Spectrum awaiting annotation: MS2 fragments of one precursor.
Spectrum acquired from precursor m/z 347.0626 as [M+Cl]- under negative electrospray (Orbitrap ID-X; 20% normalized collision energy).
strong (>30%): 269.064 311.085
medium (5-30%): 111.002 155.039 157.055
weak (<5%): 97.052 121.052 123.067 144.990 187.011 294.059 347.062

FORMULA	C10H16N8S2
GROUPS	nitrile, guanidine, thioether, thiazole
SMILES	CN=C(NC#N)NCCSCc1csc(N=C(N)N)n1
NAME	Tiotidine
